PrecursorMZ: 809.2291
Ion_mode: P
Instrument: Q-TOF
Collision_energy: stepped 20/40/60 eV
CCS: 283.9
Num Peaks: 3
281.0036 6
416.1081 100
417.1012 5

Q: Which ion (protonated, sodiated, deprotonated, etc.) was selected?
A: [2M+Na]+
Q: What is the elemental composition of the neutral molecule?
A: C18H23N3O3S2
Q: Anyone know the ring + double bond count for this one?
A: 9
Q: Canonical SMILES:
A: CC(C)c1ccccc1NC(=O)c1cc(S(=O)(=O)N2CCSCC2)c[nH]1
